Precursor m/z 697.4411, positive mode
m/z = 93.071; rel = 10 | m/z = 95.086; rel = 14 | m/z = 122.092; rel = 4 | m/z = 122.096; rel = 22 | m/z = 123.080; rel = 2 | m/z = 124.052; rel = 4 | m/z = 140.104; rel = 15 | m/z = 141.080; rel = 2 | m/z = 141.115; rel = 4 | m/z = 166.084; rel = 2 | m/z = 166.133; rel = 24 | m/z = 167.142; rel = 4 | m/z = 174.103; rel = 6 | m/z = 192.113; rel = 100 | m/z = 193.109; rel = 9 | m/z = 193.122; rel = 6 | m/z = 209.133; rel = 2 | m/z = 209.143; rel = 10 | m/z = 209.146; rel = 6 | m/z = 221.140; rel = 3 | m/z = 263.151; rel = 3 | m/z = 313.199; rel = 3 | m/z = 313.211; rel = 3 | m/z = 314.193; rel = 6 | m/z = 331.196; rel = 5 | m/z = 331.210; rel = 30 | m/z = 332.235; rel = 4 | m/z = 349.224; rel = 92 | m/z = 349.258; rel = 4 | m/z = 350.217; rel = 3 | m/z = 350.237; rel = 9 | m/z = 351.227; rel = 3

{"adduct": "[2M+H]+", "formula": "C18H28N4O3", "smiles": "Cn1cc(NC(=O)NCC2CC3CC2C(O)C3O)c(C2CCCC2)n1", "instrument": "Bruker timsTOF Pro 2", "collision_energy": "60 eV", "ccs": "271.5"}
